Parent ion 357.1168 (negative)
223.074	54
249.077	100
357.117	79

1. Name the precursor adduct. [M-H]-
2. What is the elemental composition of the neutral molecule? C18H16F2N4O2
3. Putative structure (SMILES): Cn1c(=O)[nH]c2ncc(-c3cccc(C(=O)NC4(C(F)F)CC4)c3)cc21
4. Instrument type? Orbitrap ID-X
5. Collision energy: NCE 45%
